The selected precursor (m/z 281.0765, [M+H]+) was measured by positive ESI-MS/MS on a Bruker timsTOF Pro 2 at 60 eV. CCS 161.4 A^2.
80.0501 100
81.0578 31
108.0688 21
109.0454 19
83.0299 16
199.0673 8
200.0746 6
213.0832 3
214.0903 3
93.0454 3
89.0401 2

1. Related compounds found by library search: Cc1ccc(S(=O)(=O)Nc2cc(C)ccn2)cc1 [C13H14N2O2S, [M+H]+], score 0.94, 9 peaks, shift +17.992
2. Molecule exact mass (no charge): 280.0682
3. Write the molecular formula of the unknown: C13H13FN2O2S
4. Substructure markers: 109.0454 = fluorobenzyl
5. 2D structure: n1ccc(C)cc1NS(=O)(=O)c1ccc(F)c(C)c1
